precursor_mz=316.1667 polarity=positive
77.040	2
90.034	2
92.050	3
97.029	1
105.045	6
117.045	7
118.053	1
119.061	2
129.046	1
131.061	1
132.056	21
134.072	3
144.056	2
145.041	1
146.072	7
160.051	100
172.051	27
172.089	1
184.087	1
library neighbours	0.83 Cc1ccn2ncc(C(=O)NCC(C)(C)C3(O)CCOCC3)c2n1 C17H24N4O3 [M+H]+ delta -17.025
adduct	[M+H]+
candidate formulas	C17H21N3O3 (+3.6 ppm), C14H25ClF3NO (+5.5 ppm), C13H25F3NO2P (+6.1 ppm); 33 CHNOPSFCl formulas within 10 ppm
formula	C17H21N3O3
smiles	COC1(C(=O)Nc2nc3ccccc3n2CC2CC2)CCOC1
instrument	Bruker timsTOF Pro 2
collision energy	60 eV
ccs	174.1
